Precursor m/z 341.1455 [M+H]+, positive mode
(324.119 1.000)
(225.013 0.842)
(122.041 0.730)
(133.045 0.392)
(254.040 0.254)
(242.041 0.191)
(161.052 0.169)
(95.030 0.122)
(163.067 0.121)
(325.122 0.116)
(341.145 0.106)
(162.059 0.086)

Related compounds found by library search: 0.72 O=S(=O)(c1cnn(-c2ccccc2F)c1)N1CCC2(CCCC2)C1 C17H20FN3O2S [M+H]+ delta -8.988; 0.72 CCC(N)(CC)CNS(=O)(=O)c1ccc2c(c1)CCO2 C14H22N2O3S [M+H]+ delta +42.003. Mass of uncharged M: 340.1369. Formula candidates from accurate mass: C14H28O5S2 (+1.2 ppm), C15H30ClO2PS (-3.1 ppm), C15H21FN4O2S (+3.8 ppm), C13H25ClN2O6 (-5.6 ppm), C10H19F3N8S (-6.8 ppm); 60 CHNOPSFCl formulas within 10 ppm. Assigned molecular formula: C15H21FN4O2S. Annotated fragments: 324.119 C15H19FN3O2S+; 254.040 C10H9FN3O2S+; 242.041 C9H9FN3O2S+; 225.013 C9H6FN2O2S+; 161.052 C9H6FN2+. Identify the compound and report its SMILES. CCC(N)(CC)CNS(=O)(=O)c1cnn(-c2ccccc2F)c1. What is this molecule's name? N-(2-amino-2-ethylbutyl)-1-(2-fluorophenyl)-1H-pyrazole-4-sulfonamide. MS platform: Bruker timsTOF Pro 2. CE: 20/40/60 eV combined.
